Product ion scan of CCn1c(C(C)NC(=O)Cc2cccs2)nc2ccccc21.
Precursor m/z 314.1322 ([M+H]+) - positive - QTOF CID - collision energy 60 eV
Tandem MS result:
92.0501	39
97.0113	10	C5H5S+
118.0586	5
119.0609	17	C7H7N2+
131.0609	4	C8H7N2+
132.0688	9	C8H8N2+
143.0612	5	C9H7N2+
144.0684	5	C9H8N2+
145.0766	100	C9H9N2+
157.0767	14	C10H9N2+
158.0843	15	C10H10N2+
173.1080	14	C11H13N2+
